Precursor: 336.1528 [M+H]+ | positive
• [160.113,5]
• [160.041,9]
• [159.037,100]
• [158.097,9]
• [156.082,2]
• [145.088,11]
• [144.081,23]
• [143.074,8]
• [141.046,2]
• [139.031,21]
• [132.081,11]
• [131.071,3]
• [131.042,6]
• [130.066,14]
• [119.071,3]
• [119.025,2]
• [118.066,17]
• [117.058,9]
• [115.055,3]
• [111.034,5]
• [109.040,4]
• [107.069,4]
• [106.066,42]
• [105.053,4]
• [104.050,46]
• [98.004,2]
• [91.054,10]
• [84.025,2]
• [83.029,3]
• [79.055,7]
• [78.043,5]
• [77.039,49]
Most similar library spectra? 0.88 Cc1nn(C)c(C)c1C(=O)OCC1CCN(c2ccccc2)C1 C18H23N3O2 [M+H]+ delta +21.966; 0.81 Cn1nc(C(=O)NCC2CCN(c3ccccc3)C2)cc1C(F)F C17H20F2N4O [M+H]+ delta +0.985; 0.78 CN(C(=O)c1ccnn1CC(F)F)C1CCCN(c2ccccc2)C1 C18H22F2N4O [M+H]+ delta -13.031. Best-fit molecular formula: C17H19F2N3O2. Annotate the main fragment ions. 159.037 C6H5F2N2O+; 145.088 C10H11N+; 118.066 C8H8N+; 104.050 C7H6N+; 77.039 C6H5+. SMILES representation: Cn1ncc(C(=O)OCC2CCN(c3ccccc3)C2)c1C(F)F. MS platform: Bruker timsTOF Pro 2. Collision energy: 60 eV. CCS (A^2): 170.7.
